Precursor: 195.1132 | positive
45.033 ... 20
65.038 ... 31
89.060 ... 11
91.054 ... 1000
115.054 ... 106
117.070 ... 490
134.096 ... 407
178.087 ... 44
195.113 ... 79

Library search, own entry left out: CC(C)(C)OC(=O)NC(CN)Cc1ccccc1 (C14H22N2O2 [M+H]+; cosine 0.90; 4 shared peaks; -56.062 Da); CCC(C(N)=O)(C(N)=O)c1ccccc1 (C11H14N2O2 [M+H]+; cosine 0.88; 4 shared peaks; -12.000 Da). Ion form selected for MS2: [M+H]+. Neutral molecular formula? C10H14N2O2. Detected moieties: primary amine, carbamate, benzene ring. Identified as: Solriamfetol. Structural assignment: NC(=O)OCC(N)Cc1ccccc1. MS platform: Orbitrap ID-X. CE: stepped or merged NCE 15/20/60.
